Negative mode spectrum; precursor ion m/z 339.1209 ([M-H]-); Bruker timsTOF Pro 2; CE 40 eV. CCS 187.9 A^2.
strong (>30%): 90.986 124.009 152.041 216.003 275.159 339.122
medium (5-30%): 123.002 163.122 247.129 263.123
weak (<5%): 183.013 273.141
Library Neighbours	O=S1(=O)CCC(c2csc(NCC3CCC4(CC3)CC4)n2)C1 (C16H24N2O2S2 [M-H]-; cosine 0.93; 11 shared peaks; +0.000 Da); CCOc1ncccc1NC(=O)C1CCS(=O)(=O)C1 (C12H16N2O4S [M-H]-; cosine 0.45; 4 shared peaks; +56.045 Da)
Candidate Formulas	C16H24N2O2S2 (+0.8 ppm), C15H24Cl2F2N2 (-0.8 ppm), C11H25ClN6S2 (+3.3 ppm), C16H19ClF2N4 (+4.5 ppm), C27H16 (+8.7 ppm); 67 CHNOPSFCl formulas within 10 ppm
Formula	C16H24N2O2S2
Neutral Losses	O2S (sulfur dioxide) to 275.159
Groups	sulfone, thiazole
Smiles	O=S1(=O)CCC(c2csc(NCC3CC4CCC3CC4)n2)C1
